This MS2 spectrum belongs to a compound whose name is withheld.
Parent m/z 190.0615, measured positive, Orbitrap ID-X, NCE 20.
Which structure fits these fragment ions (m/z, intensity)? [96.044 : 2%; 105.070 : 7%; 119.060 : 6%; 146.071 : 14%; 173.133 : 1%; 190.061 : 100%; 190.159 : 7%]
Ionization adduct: [M+H]+
So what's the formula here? C9H7N3O2
Functional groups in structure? carboxylic acid; pyridine; pyrazole
Assigned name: 1-(pyridin-4-yl)-1H-pyrazole-3-carboxylic acid
SMILES: O=C(O)c1ccn(-c2ccncc2)n1
